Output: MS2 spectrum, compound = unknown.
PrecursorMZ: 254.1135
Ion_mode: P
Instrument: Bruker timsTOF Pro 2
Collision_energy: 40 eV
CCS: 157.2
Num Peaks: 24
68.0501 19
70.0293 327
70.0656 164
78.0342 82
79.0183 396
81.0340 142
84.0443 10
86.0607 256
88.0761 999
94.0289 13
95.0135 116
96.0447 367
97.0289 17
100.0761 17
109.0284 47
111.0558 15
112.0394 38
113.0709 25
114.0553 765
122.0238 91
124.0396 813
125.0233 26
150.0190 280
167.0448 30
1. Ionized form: [M+H]+
2. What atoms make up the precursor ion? C11H16N3O4+
3. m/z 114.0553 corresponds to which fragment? C5H8NO2+
4. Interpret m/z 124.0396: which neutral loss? C5H10N2O2
5. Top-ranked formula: C11H15N3O4
6. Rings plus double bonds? 6
7. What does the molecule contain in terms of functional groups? amide; urea; morpholine; furan
8. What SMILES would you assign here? NC(=O)c1ccc(CNC(=O)N2CCOCC2)o1
